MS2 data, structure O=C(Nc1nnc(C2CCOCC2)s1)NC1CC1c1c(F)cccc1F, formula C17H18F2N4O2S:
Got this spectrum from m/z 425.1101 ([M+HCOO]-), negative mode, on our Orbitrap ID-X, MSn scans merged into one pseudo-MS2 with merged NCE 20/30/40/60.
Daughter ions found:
(41.014 16%) [CHN2-]|(57.975 46%)|(72.986 55%)|(93.046 3%)|(184.054 100%)|(379.103 26%)
